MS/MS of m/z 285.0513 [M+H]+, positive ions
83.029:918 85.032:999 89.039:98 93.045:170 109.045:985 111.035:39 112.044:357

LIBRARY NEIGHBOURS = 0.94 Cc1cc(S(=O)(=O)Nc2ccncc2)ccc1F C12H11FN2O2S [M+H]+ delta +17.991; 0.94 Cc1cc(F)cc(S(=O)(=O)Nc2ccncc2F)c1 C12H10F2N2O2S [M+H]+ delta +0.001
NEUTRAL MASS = 284.0431
FORMULA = C12H10F2N2O2S
FRAGMENTS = 111.035 C5H4FN2+; 109.045 C7H6F+; 93.045 C5H5N2+; 89.039 C7H5+
SMILES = Cc1cc(S(=O)(=O)Nc2ccncc2F)ccc1F
INSTRUMENT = Bruker timsTOF Pro 2
COLLISION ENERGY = 60 eV
CCS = 162.6
